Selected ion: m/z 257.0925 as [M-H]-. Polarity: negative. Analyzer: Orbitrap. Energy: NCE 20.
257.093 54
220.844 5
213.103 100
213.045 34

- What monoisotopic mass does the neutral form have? 258.1004
- Composition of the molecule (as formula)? C14H14N2O3
- Note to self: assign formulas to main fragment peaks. 213.103 C13H13N2O-
- What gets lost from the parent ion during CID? CO2 (carbon dioxide) to 213.103
- how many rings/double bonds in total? 9
- Notes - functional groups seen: carboxylic acid; amide; benzene ring
- Which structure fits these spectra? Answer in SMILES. Cc1cc(NC(=O)c2cccn2C)ccc1C(=O)O
